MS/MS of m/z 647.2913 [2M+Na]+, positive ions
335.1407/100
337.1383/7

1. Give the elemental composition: C15H24N2O3S
2. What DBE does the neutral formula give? 5
3. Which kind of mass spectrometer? Bruker timsTOF Pro 2
4. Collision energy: 40 eV
5. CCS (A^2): 255.0
